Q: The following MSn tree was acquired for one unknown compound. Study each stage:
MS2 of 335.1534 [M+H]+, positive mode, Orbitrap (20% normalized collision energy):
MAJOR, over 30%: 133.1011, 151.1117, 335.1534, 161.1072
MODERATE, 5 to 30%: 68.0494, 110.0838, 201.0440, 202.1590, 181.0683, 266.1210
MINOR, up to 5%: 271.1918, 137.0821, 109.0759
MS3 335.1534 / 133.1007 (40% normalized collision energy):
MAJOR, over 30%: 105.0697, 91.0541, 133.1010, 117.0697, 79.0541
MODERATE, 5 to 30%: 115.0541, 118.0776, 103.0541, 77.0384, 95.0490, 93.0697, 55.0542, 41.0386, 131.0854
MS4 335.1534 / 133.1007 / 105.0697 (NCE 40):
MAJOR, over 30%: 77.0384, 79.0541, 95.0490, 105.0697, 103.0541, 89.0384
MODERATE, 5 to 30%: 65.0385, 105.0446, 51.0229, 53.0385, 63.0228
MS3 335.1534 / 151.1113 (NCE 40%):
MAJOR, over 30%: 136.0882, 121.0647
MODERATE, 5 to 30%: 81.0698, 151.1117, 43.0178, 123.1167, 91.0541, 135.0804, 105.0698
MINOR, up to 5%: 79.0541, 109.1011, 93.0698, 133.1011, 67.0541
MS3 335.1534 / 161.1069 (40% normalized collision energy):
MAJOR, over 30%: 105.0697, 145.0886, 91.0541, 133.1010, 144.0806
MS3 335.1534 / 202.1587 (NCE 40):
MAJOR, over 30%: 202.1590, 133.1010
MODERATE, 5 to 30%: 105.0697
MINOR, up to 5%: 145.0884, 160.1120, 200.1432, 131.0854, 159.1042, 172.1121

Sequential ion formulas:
C16H23N4O2S+, minus C6H10N4O2S gives C10H13+, minus C2H4 gives C8H9+
Q: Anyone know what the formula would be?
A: C16H22N4O2S
Q: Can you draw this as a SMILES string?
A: Cc1cc(C)c(C)c(S(=O)(=O)N2CCC(n3ccnn3)C2)c1C
